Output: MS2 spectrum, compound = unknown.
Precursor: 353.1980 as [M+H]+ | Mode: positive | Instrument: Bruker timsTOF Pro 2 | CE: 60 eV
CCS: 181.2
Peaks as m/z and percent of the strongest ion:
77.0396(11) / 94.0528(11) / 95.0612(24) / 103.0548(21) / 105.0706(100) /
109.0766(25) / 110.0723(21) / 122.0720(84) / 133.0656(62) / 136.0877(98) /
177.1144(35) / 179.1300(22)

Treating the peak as [M+H]+ leaves a neutral of 353.1980 - 1.0073 = 352.1907 Da.
Taking C20H24N4O2 from the 40 candidates at 10 ppm (+2.3 ppm error, RDBE 11).
Product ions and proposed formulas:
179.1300 C9H15N4+, loss of C11H10O2
177.1144 C9H13N4+, loss of C11H12O2
136.0877 C7H10N3+, loss of C13H15NO2
133.0656 C9H9O+, loss of C11H16N4O
122.0720 C6H8N3+, loss of C14H17NO2
110.0723 C5H8N3+, loss of C15H17NO2
109.0766 C6H9N2+, loss of C14H16N2O2
105.0706 C8H9+, loss of C12H16N4O2
95.0612 C5H7N2+, loss of C15H18N2O2
Identified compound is 2-(3,4-dihydro-2H-1-benzopyran-4-yl)-1-[4-(2-methylpyrimidin-4-yl)piperazin-1-yl]ethan-1-one; C20H24N4O2; Cc1nccc(N2CCN(C(=O)CC3CCOc4ccccc43)CC2)n1
